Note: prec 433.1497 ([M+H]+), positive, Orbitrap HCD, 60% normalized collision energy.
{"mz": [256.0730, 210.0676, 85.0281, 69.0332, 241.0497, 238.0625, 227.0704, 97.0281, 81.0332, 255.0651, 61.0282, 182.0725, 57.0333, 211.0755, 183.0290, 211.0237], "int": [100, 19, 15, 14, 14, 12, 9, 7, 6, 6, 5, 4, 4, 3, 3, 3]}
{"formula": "C22H24O9", "np_class": "Polyketides > Polycyclic aromatic polyketides", "groups": "ketone, phenol, alcohol, methoxy, benzene ring", "smiles": "COc1c(O)ccc2c1C(=O)c1c(O)cc(C)cc1C2C1OC(CO)C(O)C(O)C1O", "name": "Homonataloin B", "main_genus": "Aloe"}
